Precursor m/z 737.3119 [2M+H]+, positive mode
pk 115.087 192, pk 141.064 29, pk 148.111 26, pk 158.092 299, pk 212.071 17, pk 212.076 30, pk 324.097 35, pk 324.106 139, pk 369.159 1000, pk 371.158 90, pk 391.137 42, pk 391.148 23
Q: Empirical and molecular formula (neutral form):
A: C16H24N4O4S
Q: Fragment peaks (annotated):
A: 369.159 C16H25N4O4S+, 158.092 C6H12N3O2+, 115.087 C5H11N2O+
Q: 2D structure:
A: CC(NC(=O)NCC1CCC(=O)N1)c1ccc(S(=O)(=O)N(C)C)cc1
Q: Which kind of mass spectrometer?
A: Bruker timsTOF Pro 2
Q: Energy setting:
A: 40 eV
Q: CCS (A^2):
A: 250.6
